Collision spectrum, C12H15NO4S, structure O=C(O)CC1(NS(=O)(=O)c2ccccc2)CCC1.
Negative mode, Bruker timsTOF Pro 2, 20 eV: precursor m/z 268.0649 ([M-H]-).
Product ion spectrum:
#Peak m/z | I(rel) [%] | annotation
268.0660 | 16.2 | C12H14NO4S-
224.0754 | 5.7 | C11H14NO2S-
208.0440 | 5.3 | C10H10NO2S-
156.0130 | 100.0 | C6H6NO2S-
